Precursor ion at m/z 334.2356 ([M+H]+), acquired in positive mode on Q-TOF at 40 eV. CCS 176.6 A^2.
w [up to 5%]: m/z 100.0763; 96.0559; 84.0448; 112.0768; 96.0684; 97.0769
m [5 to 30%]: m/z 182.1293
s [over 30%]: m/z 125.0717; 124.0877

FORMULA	C16H27N7O
SMILES	CCn1nc(C)c(CNCC2OCCN(C)C2c2cncn2C)n1
